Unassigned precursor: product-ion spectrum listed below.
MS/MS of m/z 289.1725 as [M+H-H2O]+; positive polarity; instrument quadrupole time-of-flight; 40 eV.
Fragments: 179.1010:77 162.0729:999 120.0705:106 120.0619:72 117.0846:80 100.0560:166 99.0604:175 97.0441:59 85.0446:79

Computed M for [M+H-H2O]+: 289.1725 + 17.0033 = 306.1758
10 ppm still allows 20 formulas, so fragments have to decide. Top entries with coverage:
C14H24F2N2O3 +0.9 ppm, 96%
C9H22N8O4 -2.0 ppm, 69%
C17H23FN2O2 +4.7 ppm, 87%
C14H27FN2O2S -6.3 ppm, 40%
Second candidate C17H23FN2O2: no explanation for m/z 179.1010. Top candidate C14H24F2N2O3: C7H13F2N2O+.
C14H24F2N2O3 explains the most fragment signal, so it is taken as the formula (+0.9 ppm, 3 rings plus double bonds).
Major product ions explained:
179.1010 C7H13F2N2O+, loss of C7H10O
162.0729 C7H10F2NO+, loss of C7H13NO
120.0619 C5H8F2N+, loss of C9H15NO2
100.0560 C5H7FN+, loss of C9H16FNO2
99.0604 C6H8F+, loss of C8H15FN2O2
97.0441 C6H6F+, loss of C8H17FN2O2
85.0446 C5H6F+, loss of C9H17FN2O2
Substructures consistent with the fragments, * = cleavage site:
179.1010 *NC(=O)N1CCC(C(F)F)CC1
162.0729 *C(=O)N1CCC(C(F)F)CC1
We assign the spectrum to 4-(difluoromethyl)-N-[2-(4-hydroxyoxan-4-yl)ethyl]piperidine-1-carboxamide, formula C14H24F2N2O3, SMILES O=C(NCCC1(O)CCOCC1)N1CCC(C(F)F)CC1.
